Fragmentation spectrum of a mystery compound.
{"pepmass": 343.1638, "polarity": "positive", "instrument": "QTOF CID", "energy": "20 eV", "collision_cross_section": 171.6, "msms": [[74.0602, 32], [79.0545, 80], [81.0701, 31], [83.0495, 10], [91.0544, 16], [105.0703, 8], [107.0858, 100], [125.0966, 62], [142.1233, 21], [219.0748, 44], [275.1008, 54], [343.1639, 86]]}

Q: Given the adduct [M+H]+, what is the neutral mass? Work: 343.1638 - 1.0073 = 342.1565 Da.
Candidates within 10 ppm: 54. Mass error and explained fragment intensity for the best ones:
C10H21F3N8S +1.0 ppm, 100%
C17H21F3N2O2 +3.0 ppm, 100%
C15H18N8O2 +3.7 ppm, 100%
C19H22N2O4 -4.2 ppm, 100%
Both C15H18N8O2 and C17H21F3N2O2 rationalize the MS/MS pattern to the same extent, and the correct formula is C17H21F3N2O2 (+3.0 ppm, RDBE 7).
Product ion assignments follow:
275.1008 C12H14F3N2O2+, loss of C5H8
219.0748 C9H10F3N2O+, loss of C8H12O
125.0966 C8H13O+, loss of C9H9F3N2O
107.0858 C8H11+, loss of C9H11F3N2O2
79.0545 C6H7+, loss of C11H15F3N2O2
Substructures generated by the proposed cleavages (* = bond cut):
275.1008 *OCCC(*)NC(=O)NCCc1cc(F)c(F)c(F)c1
219.0748 *NC(=O)NCCc1cc(F)c(F)c(F)c1
125.0966 *C1CCOC(C2CC2)C1
Formula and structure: C17H21F3N2O2; C1CC(NC(=O)NCCc2cc(F)c(F)c(F)c2)CC(C2CC2)O1
Record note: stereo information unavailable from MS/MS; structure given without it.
